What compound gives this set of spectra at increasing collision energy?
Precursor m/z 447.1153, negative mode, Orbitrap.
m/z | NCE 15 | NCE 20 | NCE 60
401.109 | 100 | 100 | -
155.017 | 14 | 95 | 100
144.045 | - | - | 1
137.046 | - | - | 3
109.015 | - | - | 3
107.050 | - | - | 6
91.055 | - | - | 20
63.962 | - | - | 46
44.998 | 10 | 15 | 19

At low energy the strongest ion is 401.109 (C19H18FN4O3S-), but at high energy 155.017 (C7H7O2S-) outgrows it.
Question: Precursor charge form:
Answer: [M+HCOO]-
Question: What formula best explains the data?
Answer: C19H19FN4O3S
Question: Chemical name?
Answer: N-{1-[(3-fluorophenyl)methyl]-1H-1,2,4-triazol-3-yl}-3-(4-methylbenzenesulfonyl)propanamide
Question: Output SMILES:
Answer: Cc1ccc(S(=O)(=O)CCC(=O)Nc2ncn(Cc3cccc(F)c3)n2)cc1
